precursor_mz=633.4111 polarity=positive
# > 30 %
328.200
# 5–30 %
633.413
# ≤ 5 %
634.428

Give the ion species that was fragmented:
[2M+Na]+
Top-ranked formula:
C17H27N3O2
Instrument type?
Bruker timsTOF Pro 2
Which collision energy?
20 eV
Collision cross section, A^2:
265.5
